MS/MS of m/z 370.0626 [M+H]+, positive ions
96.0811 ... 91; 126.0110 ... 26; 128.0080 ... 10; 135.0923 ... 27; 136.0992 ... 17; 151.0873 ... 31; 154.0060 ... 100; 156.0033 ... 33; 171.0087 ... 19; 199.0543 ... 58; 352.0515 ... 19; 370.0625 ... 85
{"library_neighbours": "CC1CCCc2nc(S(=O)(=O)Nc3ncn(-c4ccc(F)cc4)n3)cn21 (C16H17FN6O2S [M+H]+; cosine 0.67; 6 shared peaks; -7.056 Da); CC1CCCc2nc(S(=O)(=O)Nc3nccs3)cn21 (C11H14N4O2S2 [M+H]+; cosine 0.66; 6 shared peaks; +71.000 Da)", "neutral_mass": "369.0550", "formula": "C15H16ClN3O4S", "precursor_ion": "C15H17ClN3O4S+", "smiles": "CC1CCCc2nc(S(=O)(=O)Nc3ccc(Cl)c(C(=O)O)c3)cn21", "instrument": "Bruker timsTOF Pro 2", "collision_energy": "20/40/60 eV combined", "ccs": "177.6"}
